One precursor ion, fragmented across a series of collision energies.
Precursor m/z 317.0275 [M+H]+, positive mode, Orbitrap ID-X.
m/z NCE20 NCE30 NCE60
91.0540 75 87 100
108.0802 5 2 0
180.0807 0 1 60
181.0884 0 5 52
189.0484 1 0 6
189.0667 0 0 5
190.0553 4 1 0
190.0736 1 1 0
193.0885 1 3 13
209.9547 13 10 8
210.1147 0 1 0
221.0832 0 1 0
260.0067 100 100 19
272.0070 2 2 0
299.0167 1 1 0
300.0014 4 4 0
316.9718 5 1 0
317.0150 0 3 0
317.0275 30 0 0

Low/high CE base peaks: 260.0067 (C13H11BrN+) / 91.0540 (C7H7+).
Q: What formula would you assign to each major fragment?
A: 260.0067 C13H11BrN+, 209.9547 C8H5BrNO+, 193.0885 C14H11N+, 181.0884 C13H11N+, 180.0807 C13H10N+, 91.0540 C7H7+
Q: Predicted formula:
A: C15H13BrN2O
Q: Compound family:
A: Amino acids, peptides, and analogues
Q: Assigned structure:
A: O=C1CNC(c2ccccc2)c2cc(Br)ccc2N1
